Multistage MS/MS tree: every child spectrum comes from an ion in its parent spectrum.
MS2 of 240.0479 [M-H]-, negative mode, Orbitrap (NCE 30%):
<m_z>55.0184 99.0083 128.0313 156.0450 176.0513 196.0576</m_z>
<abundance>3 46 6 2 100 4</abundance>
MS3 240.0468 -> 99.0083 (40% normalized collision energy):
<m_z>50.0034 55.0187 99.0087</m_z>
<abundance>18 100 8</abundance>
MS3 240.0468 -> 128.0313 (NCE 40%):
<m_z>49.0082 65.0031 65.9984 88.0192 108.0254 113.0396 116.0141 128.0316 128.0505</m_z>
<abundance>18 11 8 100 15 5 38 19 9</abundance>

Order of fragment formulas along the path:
C11H8F2NO3- -(C7H5F2N)-> C4H3O3-
C11H8F2NO3- -(C5H4O3)-> C6H4F2N-
1. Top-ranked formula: C11H9F2NO3
2. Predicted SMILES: O=C(O)C1CC(=O)N(c2ccc(F)cc2F)C1
3. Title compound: 1-(2,4-difluorophenyl)-5-oxopyrrolidine-3-carboxylic acid
